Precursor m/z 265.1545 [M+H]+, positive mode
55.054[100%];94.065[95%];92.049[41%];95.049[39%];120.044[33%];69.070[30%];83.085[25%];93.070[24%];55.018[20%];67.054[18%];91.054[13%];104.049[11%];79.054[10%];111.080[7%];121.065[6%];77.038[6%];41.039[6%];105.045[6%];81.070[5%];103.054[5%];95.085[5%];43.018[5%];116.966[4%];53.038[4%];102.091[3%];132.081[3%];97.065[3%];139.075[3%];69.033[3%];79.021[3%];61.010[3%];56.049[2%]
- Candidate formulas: C14H20N2O3 (-0.6 ppm), C9H21ClN6O (+2.6 ppm), C7H20N8OS (-3.2 ppm), C8H21N6O2P (+3.3 ppm), C11H21FN2O4 (-5.0 ppm); 6 CHNOPSFCl formulas within 5 ppm
- Provide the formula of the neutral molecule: C14H20N2O3
- Structure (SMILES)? O=C(CCCCCCC(=O)Nc1ccccc1)NO
- Known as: Vorinostat
- Reported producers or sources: Humicola fuscoatra
- Instrument: Orbitrap ID-X
- Energy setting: NCE 60%
